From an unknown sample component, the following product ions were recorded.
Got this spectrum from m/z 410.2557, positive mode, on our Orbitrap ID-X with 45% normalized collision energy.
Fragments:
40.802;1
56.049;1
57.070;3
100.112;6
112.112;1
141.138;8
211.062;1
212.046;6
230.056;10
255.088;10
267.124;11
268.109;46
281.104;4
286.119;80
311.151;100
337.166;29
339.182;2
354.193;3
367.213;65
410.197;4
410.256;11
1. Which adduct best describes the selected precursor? [M+H]+
2. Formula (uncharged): C23H31N5O2
3. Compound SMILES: CC(C)CN1CCN(C(=O)c2cc3c(=O)n(CC(C)C)c4ccccc4n3n2)CC1
4. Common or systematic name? 5-(2-METHYLPROPYL)-2-[4-(2-METHYLPROPYL)PIPERAZINE-1-CARBONYL]-4H,5H-PYRAZOLO[1,5-A]QUINOXALIN-4-ONE
